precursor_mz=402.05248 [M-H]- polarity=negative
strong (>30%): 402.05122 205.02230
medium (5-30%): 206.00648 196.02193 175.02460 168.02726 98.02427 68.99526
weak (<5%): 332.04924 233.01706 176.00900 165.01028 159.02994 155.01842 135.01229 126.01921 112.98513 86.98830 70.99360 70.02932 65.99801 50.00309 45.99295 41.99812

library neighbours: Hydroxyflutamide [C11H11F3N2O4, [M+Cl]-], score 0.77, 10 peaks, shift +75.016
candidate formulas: C24H15ClFNS (0.0 ppm), C13H11F6N3O5 (-1.3 ppm), C12H21NO10S2 (-2.3 ppm), C14H15F5NO5P (-2.6 ppm); 112 CHNOPSFCl formulas within 5 ppm
formula: C13H11F6N3O5
fragments: 175.02460 C7H4F3NO-; 168.02726 C5H5F3NO2-; 98.02427 C4H4NO2-; 68.99526 CF3-; 50.00309 C3N-
smiles: CC(O)(CNC(=O)C(F)(F)F)C(=O)Nc1ccc([N+](=O)[O-])c(C(F)(F)F)c1
name: Topilutamide
instrument: Orbitrap ID-X
collision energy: merged NCE 20/30/60
